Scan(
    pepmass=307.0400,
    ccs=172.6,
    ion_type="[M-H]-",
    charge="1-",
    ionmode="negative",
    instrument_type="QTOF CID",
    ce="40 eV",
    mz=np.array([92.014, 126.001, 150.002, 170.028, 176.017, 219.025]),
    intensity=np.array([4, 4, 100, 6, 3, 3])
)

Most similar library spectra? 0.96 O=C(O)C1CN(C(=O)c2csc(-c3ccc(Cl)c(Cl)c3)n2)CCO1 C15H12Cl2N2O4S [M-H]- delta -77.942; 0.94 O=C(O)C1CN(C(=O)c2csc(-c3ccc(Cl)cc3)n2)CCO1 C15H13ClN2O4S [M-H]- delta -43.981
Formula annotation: C13H12N2O5S
Tentative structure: O=C(O)C1CN(C(=O)c2csc(-c3ccoc3)n2)CCO1
